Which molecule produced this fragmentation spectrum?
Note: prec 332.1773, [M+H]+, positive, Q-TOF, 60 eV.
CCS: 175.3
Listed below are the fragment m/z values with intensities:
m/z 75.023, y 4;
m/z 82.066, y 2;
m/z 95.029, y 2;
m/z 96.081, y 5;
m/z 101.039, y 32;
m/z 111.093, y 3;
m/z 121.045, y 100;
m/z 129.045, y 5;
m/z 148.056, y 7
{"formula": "C18H22FN3O2", "smiles": "CN1CCC2OCCN(Cc3coc(-c4ccc(F)cc4)n3)C2C1"}
